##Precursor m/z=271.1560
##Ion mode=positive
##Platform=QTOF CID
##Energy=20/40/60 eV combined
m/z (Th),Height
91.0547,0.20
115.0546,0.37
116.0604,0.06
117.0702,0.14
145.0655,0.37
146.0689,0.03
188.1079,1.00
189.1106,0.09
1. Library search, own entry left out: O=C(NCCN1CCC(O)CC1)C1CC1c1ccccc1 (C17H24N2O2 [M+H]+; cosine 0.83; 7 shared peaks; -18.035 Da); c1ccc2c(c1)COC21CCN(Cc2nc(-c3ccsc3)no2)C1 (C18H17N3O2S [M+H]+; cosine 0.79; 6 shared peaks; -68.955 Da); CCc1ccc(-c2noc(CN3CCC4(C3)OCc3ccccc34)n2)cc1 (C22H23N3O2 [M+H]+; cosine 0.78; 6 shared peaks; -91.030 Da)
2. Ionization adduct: [M+H]+
3. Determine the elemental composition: C15H18N4O
4. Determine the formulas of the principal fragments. 188.1079 C12H14NO+; 145.0655 C10H9O+; 117.0702 C9H9+; 115.0546 C9H7+; 91.0547 C7H7+
5. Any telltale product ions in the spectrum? 91.0547 = benzyl/tropylium
6. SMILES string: Cc1nncn1CCNC(=O)c1cccc(C2CC2)c1
